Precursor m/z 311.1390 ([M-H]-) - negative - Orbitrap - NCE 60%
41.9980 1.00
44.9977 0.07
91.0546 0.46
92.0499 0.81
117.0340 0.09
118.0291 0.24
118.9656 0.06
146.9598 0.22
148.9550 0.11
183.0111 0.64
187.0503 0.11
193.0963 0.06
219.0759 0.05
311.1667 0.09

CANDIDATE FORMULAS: C11H25FN4OS2 (+2.9 ppm), C16H22F2N2S (-2.9 ppm), C18H20N2O3 (-3.6 ppm); 18 CHNOPSFCl formulas within 5 ppm
FORMULA: C18H20N2O3
SMILES: COCCNC(=O)c1cccc(NC(=O)Cc2ccccc2)c1
